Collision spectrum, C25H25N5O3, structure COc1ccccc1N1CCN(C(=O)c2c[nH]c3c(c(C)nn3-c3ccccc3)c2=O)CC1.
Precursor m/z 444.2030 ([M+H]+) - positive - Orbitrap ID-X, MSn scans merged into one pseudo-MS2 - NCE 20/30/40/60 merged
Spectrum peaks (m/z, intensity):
    251.0928 / 100
    120.0443 / 99
    252.0767 / 85
    193.1334 / 76
    234.0663 / 74
    150.0913 / 59
    65.0385 / 55
    295.1191 / 35
    444.2028 / 27
    93.0334 / 15
    270.0874 / 14
    121.0521 / 13
    116.0494 / 12
    157.0759 / 11
    118.0650 / 10
    155.0603 / 10
    179.0604 / 10
    92.0494 / 8
    206.0714 / 7
    77.0385 / 6
